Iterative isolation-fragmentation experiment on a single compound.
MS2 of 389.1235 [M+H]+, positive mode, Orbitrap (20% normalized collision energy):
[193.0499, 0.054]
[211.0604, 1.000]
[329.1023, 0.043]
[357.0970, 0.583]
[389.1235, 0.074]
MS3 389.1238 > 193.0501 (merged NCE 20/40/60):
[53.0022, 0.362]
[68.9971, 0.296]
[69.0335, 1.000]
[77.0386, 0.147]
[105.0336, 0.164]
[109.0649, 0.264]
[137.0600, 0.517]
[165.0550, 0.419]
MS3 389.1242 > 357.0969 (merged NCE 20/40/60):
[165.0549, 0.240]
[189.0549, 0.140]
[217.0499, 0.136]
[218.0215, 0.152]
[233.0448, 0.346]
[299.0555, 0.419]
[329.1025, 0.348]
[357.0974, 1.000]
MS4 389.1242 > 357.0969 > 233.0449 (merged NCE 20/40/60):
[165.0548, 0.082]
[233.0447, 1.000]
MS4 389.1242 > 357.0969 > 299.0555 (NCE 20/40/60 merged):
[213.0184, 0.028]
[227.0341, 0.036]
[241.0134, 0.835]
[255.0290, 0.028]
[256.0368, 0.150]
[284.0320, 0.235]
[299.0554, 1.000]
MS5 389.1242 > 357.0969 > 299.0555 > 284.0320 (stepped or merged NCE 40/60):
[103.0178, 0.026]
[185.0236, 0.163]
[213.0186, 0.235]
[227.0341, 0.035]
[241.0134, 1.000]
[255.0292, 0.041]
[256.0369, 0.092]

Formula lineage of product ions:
C20H21O8+ -(C10H12O4)-> C10H9O4+
C20H21O8+ -(CH4O)-> C19H17O7+ -(C3H6O)-> C16H11O6+ -(CH3)-> C15H8O6+
Formula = C20H20O8
Class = Carbonyl compounds
Np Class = Polyketides > Cyclic polyketides
Smiles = CC=Cc1occ(C(=O)c2c(OC)cc(OC)cc2C(=O)OC)c(=O)c1OC
Name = 3-O-methylfunicone
